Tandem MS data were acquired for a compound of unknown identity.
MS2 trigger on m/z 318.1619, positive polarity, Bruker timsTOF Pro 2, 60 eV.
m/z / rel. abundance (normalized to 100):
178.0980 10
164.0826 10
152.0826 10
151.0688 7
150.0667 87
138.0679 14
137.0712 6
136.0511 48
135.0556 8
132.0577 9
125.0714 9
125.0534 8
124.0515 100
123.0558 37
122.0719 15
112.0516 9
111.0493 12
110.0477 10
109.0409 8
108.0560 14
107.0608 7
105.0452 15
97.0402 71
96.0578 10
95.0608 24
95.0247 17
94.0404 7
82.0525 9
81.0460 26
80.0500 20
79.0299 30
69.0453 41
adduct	[M+H]+
neutral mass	317.1540
precursor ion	C17H21FN3O2+
fragments	150.0667 C7H8N3O+, 97.0402 C4H5N2O+, 69.0453 C3H5N2+
formula	C17H20FN3O2
rdbe	9
groups	aniline nitrogen, benzene ring, piperidine, aryl fluoride
name	2-ethoxy-3-[4-(4-fluorophenoxy)piperidin-1-yl]pyrazine
smiles	C1CN(c2nccnc2OCC)CCC1Oc1ccc(F)cc1
